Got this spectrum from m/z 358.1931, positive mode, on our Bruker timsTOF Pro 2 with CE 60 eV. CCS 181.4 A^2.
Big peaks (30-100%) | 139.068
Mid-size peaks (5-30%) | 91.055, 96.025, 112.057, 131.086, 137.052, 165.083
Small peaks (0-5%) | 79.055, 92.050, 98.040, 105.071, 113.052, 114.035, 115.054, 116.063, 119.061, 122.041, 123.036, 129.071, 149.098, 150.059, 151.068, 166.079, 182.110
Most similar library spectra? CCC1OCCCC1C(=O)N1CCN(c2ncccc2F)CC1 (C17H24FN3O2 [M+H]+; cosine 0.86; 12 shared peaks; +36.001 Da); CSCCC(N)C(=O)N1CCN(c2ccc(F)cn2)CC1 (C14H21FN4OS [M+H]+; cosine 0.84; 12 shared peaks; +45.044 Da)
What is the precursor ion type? [M+H]+
Give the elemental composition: C20H24FN3O2
Main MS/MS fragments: 139.068 C7H8FN2+; 137.052 C7H6FN2+; 96.025 C5H3FN+
Proposed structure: C(C)(O)(C(=O)N1CCN(c2ccc(F)cn2)CC1)C(C)c1ccccc1
Compound: 1-[4-(5-fluoropyridin-2-yl)piperazin-1-yl]-2-hydroxy-2-methyl-3-phenylbutan-1-one
